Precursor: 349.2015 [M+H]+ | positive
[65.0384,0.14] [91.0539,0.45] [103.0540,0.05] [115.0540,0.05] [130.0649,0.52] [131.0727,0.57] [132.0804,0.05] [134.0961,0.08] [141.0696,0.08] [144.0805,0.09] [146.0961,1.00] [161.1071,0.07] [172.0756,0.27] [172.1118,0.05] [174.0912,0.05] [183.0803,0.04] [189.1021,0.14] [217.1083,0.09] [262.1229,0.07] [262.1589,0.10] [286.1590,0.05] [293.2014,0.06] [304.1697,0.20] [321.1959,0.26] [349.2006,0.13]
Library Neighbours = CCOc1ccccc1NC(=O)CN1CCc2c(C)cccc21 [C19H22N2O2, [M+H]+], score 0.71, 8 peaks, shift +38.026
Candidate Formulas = C14H21FN10 (+2.2 ppm), C21H24N4O (-2.3 ppm), C10H26F2N6O5 (+2.7 ppm), C15H29ClF4N2 (-3.8 ppm), C14H29N4O4P (+4.5 ppm); 16 CHNOPSFCl formulas within 5 ppm
Formula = C21H24N4O
Diagnostic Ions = 91.0539 = benzyl/tropylium
Smiles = Cc1ccc(-n2cc(C(=O)NC(C)CCc3ccccc3)nn2)cc1C
Instrument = Orbitrap ID-X, MSn scans merged into one pseudo-MS2
Collision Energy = merged NCE 20/30/40/60
